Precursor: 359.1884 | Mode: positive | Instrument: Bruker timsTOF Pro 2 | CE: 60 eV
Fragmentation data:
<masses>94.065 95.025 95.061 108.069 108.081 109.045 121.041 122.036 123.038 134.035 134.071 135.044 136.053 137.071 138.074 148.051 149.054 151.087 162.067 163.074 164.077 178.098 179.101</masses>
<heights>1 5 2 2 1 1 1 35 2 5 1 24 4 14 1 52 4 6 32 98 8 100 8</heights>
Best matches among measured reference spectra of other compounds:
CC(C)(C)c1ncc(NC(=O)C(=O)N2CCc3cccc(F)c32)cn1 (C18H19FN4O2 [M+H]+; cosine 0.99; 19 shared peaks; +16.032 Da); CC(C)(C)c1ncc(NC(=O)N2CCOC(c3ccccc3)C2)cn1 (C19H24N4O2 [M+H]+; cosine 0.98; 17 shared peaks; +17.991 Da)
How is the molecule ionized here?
[M+H]+
What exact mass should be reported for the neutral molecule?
358.1805
Formula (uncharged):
C19H23FN4O2
Composition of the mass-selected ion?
C19H24FN4O2+
Structural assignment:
c1c(F)cccc1C1CN(C(=O)Nc2cnc(C(C)(C)C)nc2)CCO1
Which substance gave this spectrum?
N-(2-tert-butylpyrimidin-5-yl)-2-(3-fluorophenyl)morpholine-4-carboxamide
